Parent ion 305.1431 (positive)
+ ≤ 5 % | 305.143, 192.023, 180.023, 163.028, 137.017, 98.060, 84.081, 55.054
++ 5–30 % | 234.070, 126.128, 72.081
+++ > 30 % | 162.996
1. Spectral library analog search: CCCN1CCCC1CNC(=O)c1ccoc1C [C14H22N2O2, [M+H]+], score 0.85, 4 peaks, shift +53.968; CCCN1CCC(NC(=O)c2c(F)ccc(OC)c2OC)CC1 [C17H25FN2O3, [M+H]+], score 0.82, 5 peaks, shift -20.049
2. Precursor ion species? [M+H]+
3. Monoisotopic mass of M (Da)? 304.1358
4. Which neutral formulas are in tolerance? C15H20N4OS (+0.1 ppm), C16H26Cl2O (-0.8 ppm), C11H23ClF2N2O3 (-2.3 ppm); 15 CHNOPSFCl formulas within 5 ppm
5. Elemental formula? C15H20N4OS
6. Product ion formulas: 234.070 C11H12N3OS+, 162.996 C7H3N2OS+, 126.128 C8H16N+
7. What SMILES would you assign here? O=C(NCCCCN1CCCC1)c1ccc2nsnc2c1
8. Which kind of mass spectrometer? Orbitrap ID-X
9. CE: NCE 45%
